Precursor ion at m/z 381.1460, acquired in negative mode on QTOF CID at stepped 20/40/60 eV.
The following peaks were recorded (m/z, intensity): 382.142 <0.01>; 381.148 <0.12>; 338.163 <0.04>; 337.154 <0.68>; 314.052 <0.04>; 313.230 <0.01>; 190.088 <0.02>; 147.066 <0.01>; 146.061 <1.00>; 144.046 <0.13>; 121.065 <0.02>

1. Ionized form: [M-H]-
2. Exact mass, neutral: 382.1529
3. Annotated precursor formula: C21H21N2O5-
4. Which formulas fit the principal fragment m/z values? 146.061 C9H8NO-, 144.046 C9H6NO-
5. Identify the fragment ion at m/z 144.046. C9H6NO-
6. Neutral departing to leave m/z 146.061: C12H13NO4
7. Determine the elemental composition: C21H22N2O5
8. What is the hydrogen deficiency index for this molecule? 12
9. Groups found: carboxylic acid; amide; lactam; methoxy; benzene ring
10. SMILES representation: O=C1CCc2ccccc2N1CCC(=O)NCc1ccc(OC)c(C(=O)O)c1
